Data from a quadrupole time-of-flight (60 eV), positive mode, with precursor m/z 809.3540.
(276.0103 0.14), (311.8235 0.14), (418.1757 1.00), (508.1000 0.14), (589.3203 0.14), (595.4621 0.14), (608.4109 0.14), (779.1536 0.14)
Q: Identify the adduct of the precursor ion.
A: [2M+Na]+
Q: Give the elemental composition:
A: C20H28ClN3O3
